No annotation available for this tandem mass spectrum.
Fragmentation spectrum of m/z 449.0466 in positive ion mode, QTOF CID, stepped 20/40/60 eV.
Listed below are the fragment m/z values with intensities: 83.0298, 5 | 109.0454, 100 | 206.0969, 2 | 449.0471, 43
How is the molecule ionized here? [M+H]+. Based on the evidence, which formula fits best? C17H13ClF4N4O2S. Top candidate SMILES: Cc1c(NS(=O)(=O)c2ccc(Cl)cc2C(F)(F)F)nnn1Cc1ccccc1F.
